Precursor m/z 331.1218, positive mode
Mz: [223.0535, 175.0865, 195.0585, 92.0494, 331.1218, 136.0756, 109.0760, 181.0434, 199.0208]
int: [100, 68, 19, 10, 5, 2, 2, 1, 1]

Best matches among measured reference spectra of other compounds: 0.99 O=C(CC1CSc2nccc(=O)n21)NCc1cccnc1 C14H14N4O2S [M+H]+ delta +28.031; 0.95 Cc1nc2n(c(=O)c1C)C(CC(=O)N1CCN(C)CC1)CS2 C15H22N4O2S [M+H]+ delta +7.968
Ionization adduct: [M+H]+
Mass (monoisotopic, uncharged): 330.1150
State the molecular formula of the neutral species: C16H18N4O2S
Substructures: amide; thioether; pyridine; pyrimidine
Give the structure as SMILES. CCc1cc(=O)n2c(n1)SCC2CC(=O)NCc1ccncc1
MS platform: Orbitrap ID-X
Energy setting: NCE 30%
